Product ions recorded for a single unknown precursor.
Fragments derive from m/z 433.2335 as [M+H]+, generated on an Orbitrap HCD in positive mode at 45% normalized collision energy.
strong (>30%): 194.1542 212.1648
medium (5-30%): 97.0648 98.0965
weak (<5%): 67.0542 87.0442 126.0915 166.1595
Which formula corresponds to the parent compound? C23H32N2O6. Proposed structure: OC1(CN2CCC(COc3noc4cccc(OC5CCOC5)c34)CC2)CCOCC1.
